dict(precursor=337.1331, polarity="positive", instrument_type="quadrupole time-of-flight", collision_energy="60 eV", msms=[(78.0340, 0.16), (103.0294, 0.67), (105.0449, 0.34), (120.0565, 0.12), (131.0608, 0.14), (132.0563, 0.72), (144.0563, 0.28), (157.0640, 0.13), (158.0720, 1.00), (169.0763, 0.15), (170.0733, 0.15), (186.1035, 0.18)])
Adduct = [M+H]+
Formula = C15H20N4O3S
Smiles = N#Cc1cccnc1N1CCCC(S(=O)(=O)N2CCOCC2)C1
